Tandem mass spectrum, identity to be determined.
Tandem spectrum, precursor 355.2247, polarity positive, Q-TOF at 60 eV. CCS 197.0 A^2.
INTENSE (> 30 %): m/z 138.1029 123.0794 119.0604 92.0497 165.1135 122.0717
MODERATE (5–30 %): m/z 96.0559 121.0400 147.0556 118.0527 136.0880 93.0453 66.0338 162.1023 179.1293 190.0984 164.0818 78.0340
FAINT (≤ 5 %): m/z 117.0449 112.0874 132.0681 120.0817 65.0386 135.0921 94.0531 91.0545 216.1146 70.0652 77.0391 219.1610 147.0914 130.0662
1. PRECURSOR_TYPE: [M+H]+
2. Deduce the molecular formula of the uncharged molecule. C19H26N6O
3. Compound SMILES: CC(C)c1nnc2n1CCN(C(=O)c1ccnc(NC3CCC3)c1)C2C
